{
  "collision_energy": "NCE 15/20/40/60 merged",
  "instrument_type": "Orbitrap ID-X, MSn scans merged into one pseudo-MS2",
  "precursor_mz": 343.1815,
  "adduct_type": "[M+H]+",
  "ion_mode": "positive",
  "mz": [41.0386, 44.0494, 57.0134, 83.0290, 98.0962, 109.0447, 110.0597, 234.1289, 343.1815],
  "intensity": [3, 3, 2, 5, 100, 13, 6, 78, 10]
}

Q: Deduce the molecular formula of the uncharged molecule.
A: C20H23FN2O2
Q: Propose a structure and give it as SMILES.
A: Cc1cccnc1OCC1CCN(C(=O)Cc2ccc(F)cc2)CC1
